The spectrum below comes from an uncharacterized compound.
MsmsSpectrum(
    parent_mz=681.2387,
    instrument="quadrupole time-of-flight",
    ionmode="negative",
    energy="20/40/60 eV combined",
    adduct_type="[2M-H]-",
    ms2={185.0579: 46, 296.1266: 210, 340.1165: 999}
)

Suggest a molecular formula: C17H18F3NO3. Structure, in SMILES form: O=C(O)C1CCCN(C(=O)C2CC2c2cccc(C(F)(F)F)c2)C1.
